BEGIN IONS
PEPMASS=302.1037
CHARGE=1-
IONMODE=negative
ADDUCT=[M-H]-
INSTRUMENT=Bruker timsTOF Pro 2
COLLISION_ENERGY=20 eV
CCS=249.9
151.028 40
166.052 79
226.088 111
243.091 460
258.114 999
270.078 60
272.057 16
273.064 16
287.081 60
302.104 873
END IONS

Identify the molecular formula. C16H17NO5
Formula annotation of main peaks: 270.078 C15H12NO4-, 258.114 C15H16NO3-, 243.091 C14H13NO3-, 226.088 C14H12NO2-, 166.052 C8H8NO3-
Groups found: carboxylic acid; amide; methoxy; benzene ring; furan
Structure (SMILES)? C(=O)(Nc1ccc(C(=O)O)cc1OC)c1ccoc1CCC
